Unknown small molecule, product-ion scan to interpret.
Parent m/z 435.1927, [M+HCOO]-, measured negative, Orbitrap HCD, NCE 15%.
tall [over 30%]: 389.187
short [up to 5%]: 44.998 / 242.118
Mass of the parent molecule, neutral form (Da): 390.1943
Which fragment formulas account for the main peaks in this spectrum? 389.187 C24H25N2O3-
Which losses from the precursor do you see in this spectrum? CH2O2 (formic acid from the adduct) to 389.187
Which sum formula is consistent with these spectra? C24H26N2O3
Which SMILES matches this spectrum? c1(COc2cn(CC(=O)NCCc3ccccc3)c(C)cc2=O)ccc(C)cc1
